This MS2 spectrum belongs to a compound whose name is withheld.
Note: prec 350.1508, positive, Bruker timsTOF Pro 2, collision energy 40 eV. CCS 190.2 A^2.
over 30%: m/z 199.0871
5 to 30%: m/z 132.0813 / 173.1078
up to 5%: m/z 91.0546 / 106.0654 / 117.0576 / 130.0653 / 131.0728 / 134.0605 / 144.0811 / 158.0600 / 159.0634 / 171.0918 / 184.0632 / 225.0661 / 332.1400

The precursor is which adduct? [M+H]+. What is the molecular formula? C20H19N3O3. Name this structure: 2-methyl-3-[5-methyl-1-(3-methylphenyl)-1H-pyrazole-4-amido]benzoic acid. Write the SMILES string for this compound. Cc1cccc(-n2ncc(C(=O)Nc3cccc(C(=O)O)c3C)c2C)c1.
